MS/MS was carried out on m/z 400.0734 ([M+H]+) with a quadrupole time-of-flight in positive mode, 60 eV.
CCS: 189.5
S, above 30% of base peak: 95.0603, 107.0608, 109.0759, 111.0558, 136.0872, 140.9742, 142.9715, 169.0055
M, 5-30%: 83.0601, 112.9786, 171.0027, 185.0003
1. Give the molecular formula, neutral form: C16H18ClN3O5S
2. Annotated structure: Cn1cc(C2CN(S(=O)(=O)c3cc4c(cc3Cl)OCCO4)CCO2)cn1
